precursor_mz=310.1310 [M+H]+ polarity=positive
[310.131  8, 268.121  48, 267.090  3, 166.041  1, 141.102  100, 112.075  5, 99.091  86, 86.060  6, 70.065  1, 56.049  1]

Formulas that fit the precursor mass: C11H18F3N5S (+0.7 ppm), C10H20ClF4N3O (+2.0 ppm), C15H20ClN3O2 (-2.2 ppm), C12H23NO6S (-2.9 ppm), C8H20ClN9S (-4.4 ppm); 16 CHNOPSFCl formulas within 5 ppm
Which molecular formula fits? C15H20ClN3O2
Which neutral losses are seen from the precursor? C2H2O (ketene) to 268.121
Structure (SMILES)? CC(=O)N1CCN(CC(=O)Nc2cc(Cl)ccc2C)CC1
Instrument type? Orbitrap ID-X
Collision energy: NCE 30
